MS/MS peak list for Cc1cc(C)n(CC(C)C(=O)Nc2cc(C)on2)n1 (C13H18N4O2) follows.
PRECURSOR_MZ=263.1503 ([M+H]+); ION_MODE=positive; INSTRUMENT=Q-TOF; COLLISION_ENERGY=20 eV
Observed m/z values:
BIG PEAKS, > 30 %: 165.1027 [C9H13N2O+], 167.0819 [C8H11N2O2+]
MID-SIZE PEAKS, 5–30 %: 69.0334 [C4H5O+], 97.0763 [C5H9N2+]
SMALL PEAKS, ≤ 5 %: 124.0759, 125.0709 [C6H9N2O+], 263.1505 [C13H19N4O2+]
CCS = 159.5
